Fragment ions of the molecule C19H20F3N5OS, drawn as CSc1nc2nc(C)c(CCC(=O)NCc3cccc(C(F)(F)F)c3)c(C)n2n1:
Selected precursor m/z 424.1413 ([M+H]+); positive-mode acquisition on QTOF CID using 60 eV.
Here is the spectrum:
DOMINANT: 159.0425, 161.0830, 175.0987, 207.0705. INTERMEDIATE: 68.0245, 92.0495, 119.0609, 120.0561, 133.0746, 134.0739, 148.0748, 149.0832, 160.0753, 173.0822, 203.0930, 209.0591.
